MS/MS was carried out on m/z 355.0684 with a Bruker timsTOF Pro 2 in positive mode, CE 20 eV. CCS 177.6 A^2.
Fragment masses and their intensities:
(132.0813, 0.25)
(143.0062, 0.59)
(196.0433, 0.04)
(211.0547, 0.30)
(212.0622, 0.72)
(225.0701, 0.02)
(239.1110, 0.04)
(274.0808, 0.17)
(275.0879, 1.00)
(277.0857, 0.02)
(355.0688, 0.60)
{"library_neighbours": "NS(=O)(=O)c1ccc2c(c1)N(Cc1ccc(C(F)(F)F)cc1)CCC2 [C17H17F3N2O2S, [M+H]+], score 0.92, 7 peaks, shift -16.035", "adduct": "[M+H]+", "formula": "C16H16ClFN2O2S", "fragments": "274.0808 C16H14ClFN+; 143.0062 C7H5ClF+; 132.0813 C9H10N+", "groups": "aniline nitrogen, sulfonamide, benzene ring, aryl fluoride, aryl chloride", "smiles": "NS(=O)(=O)c1ccc2c(c1)N(Cc1cccc(Cl)c1F)CCC2"}
